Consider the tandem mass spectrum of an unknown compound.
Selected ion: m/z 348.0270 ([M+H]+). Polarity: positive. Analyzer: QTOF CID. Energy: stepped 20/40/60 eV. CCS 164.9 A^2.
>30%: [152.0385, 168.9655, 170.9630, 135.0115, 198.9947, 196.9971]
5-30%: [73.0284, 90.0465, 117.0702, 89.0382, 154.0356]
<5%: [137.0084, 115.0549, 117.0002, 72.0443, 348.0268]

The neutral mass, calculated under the [M+H]+ assumption, is 348.0270 - 1.0073 = 347.0197 Da.
Elemental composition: C13H18BrNO3S, +1.9 ppm, RDBE 5.
Assign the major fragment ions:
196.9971 C9H10Br+, loss of C4H9NO3S
152.0385 C4H10NO3S+, loss of C9H9Br
135.0115 C4H7O3S+, loss of C9H12BrN
117.0702 C9H9+, loss of C4H10BrNO3S
115.0549 C9H7+, loss of C4H12BrNO3S
Putative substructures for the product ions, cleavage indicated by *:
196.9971 *C(C)(C)c1ccccc1Br
152.0385 *NC(=O)CCS(C)(=O)=O
135.0115 *C(=O)CCS(C)(=O)=O
117.0702 *c1ccccc1C(*)(C)C
Identified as N-[2-(2-bromophenyl)propan-2-yl]-3-methanesulfonylpropanamide (C13H18BrNO3S); SMILES: CC(C)(NC(=O)CCS(C)(=O)=O)c1ccccc1Br
